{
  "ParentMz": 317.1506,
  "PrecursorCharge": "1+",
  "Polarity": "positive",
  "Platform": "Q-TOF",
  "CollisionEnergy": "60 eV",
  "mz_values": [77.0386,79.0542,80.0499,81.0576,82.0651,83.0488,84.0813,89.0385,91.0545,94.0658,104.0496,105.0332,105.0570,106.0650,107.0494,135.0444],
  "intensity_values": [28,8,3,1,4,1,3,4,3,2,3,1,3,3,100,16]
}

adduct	[M+H]+
candidate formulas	C12H23F3N2O2S (+0.3 ppm), C13H27F2O2PS (-1.3 ppm), C17H20N2O4 (+3.2 ppm), C15H17FN6O (-4.6 ppm); 46 CHNOPSFCl formulas within 10 ppm
formula	C17H20N2O4
diagnostic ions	91.0545 = benzyl/tropylium, 77.0386 = phenyl
smiles	CCc1noc(CC)c1CC(=O)NCc1ccc(C(=O)O)cc1
